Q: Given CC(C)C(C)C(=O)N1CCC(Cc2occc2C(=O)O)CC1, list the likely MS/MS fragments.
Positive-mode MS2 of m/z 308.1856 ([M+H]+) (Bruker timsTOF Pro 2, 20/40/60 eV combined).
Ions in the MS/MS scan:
+++, 30-100%	210.113, 308.186, 192.102, 82.066
++, 5-30%	147.081, 71.086
CCS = 174.7
